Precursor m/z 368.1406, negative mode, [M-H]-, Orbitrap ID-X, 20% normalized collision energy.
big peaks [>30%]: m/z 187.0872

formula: C20H20FN3O3
fragments: 187.0872 C11H11N2O-
groups: lactam; methoxy; urea; benzene ring; pyrrolidine; aryl fluoride
smiles: COc1cc(F)cc(CNC(=O)N2CCC3(C2)C(=O)Nc2ccccc23)c1
